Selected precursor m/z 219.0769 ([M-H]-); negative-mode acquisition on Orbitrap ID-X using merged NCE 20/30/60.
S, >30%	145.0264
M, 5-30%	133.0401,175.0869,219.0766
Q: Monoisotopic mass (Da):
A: 220.0848
Q: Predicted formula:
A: C11H12N2O3
Q: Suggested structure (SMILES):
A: CC(C)n1c(=O)[nH]c2ccc(C(=O)O)cc21
